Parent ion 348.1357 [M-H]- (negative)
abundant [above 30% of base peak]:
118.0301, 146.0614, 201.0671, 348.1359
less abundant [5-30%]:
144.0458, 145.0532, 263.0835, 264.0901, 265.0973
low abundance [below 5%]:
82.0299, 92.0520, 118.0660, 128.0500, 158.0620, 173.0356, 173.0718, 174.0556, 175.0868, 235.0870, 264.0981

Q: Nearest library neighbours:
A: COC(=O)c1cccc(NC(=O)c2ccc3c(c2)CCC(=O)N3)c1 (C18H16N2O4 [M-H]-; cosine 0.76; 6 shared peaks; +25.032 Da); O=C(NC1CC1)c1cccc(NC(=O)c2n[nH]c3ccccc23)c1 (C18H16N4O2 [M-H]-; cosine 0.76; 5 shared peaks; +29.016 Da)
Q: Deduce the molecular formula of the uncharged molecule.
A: C20H19N3O3
Q: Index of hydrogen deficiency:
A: 13
Q: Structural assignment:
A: O=C1CCc2cc(C(=O)Nc3cccc(C(=O)NC4CC4)c3)ccc2N1
Q: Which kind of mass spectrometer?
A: Bruker timsTOF Pro 2
Q: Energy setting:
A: 40 eV
Q: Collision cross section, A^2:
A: 196.5
